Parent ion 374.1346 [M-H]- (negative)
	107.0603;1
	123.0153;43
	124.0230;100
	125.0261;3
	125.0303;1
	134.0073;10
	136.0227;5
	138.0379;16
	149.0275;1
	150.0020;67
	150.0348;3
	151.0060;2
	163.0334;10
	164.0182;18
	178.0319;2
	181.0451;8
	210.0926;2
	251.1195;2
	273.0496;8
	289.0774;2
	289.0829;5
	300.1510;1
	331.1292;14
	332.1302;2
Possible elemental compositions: C19H22FN3O2S (+0.5 ppm), C21H26ClNOS (-1.3 ppm), C12H26ClN3O8 (+2.8 ppm), C19H17N7O2 (-6.7 ppm), C16H18FN7O3 (-9.7 ppm); 98 CHNOPSFCl formulas within 10 ppm. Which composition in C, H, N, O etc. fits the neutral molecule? C19H22FN3O2S. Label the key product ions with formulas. 331.1292 C18H20FN2OS-; 150.0020 C7H4NOS-; 138.0379 C7H8NS-; 124.0230 C6H6NS-; 123.0153 C6H5NS-. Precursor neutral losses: CHNO (isocyanic acid) to 331.1292. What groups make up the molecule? amide, aniline nitrogen, thioether, benzene ring, aryl fluoride. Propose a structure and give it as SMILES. CC(C)N(CC(=O)Nc1ccccc1SCC(N)=O)c1ccc(F)cc1. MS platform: Bruker timsTOF Pro 2. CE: 40 eV. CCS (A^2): 189.0.
